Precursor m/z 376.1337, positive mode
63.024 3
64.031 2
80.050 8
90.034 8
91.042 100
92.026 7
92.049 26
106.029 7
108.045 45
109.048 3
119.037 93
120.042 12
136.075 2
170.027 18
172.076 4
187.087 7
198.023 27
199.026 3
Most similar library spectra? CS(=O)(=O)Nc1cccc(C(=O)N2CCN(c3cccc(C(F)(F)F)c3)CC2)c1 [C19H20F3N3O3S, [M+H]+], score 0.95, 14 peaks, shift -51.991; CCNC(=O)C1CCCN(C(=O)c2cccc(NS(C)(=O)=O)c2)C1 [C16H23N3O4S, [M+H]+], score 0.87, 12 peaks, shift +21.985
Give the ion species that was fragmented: [M+H]+
Neutral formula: C18H21N3O4S
Suggested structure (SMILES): c1(O)ccccc1N1CCN(C(=O)c2cccc(NS(C)(=O)=O)c2)CC1
Instrument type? Bruker timsTOF Pro 2
Collision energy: 60 eV
Collision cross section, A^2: 189.0
